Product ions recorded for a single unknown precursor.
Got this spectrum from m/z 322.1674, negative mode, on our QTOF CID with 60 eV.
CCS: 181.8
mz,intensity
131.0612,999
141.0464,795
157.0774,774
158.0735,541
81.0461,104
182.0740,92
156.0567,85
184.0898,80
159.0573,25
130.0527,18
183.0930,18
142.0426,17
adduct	[M-H]-
formula	C18H21N5O
name	8-methyl-N-[(2R,3S)-2-(1-methyl-1H-pyrazol-4-yl)oxan-3-yl]quinazolin-4-amine
smiles	Cc1cccc2c(NC3CCCOC3c3cnn(C)c3)ncnc12
